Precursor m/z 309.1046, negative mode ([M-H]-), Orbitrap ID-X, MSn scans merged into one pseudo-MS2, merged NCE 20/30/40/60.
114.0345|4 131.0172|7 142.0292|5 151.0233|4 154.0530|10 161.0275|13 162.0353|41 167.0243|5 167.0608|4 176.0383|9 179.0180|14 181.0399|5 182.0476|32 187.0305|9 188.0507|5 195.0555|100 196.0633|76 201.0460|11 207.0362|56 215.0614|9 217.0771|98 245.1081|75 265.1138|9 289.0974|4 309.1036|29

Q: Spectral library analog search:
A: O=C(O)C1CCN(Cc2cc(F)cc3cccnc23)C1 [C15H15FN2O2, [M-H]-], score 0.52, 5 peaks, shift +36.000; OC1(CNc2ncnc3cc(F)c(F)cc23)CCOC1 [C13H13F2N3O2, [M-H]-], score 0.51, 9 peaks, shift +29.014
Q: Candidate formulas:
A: C12H23ClN2O3S (+0.3 ppm), C10H16F6N2O2 (+0.9 ppm), C13H18F4N2S (-2.6 ppm), C15H16F2N2O3 (-3.3 ppm), C21H14N2O (+4.1 ppm); 24 CHNOPSFCl formulas within 5 ppm
Q: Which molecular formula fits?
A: C15H16F2N2O3
Q: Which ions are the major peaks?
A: 289.0974 C15H14FN2O3-, 265.1138 C14H15F2N2O-, 245.1081 C14H14FN2O-
Q: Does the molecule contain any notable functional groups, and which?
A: carboxylic acid; aniline nitrogen; benzene ring; pyridine; aryl fluoride
Q: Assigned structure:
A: CCCNc1c(F)cc2c(=O)c(C(=O)O)cn(CC)c2c1F
